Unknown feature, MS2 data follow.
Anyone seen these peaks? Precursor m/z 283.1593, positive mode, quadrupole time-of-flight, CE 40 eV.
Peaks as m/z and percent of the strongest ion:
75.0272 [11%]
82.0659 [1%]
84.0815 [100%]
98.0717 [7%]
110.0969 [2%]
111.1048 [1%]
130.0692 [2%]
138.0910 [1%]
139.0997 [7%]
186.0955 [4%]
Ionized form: [M+H]+. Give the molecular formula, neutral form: C13H22N4OS. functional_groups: amide, thioether, piperidine. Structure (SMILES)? CSC(C)C(=O)N1CCCC(n2nc(C)nc2C)C1.
